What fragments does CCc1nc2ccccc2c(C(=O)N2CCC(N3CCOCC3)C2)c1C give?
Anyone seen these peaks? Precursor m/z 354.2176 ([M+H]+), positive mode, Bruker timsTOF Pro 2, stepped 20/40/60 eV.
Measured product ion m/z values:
98.0970 3 C6H12N+
126.0921 17 C7H12NO+
127.0893 5
142.0660 2 C10H8N+
143.0732 2 C10H9N+
155.0737 3 C11H9N+
156.0815 3 C11H10N+
157.0895 6 C11H11N+
170.0974 14 C12H12N+
171.1042 10 C12H13N+
172.1123 13 C12H14N+
184.1128 8
185.1205 10
198.0919 17 C13H12NO+
213.1392 5 C14H17N2+
215.1187 4 C13H15N2O+
227.1184 3 C14H15N2O+
267.1491 3 C17H19N2O+
354.2185 100 C21H28N3O2+
CCS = 190.2
